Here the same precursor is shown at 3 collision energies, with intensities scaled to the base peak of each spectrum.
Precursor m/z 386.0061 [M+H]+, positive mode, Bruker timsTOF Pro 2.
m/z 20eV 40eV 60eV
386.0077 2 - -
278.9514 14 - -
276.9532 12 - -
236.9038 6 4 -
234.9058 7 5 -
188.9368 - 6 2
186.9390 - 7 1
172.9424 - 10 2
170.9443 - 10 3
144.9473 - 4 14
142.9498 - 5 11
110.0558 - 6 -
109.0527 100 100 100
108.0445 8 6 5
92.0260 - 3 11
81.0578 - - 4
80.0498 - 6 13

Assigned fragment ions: 276.9532 C9H10BrO3S+, 142.9498 C5H4Br+, 109.0527 C6H7NO+, 92.0260 C6H4O+, 80.0498 C5H6N+
Neutral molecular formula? C15H16BrNO4S
Output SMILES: CCCOc1cc(S(=O)(=O)Nc2ccccc2O)ccc1Br
